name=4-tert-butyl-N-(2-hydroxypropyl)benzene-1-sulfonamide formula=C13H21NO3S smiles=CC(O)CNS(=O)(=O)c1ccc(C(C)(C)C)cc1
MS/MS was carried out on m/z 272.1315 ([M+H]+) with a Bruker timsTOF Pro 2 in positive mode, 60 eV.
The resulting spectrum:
major [above 30% of base peak]: 91.0542 / 105.0700 / 77.0383 / 117.0701 | moderate [5-30%]: 79.0538 / 115.0548 / 103.0535 / 118.0798 | minor [below 5%]: 107.0851
